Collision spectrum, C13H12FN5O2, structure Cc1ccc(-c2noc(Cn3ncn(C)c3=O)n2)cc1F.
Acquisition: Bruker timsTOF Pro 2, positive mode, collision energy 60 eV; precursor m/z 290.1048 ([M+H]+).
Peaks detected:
S 30-100%:
112.051 / 109.047
M 5-30%:
151.068
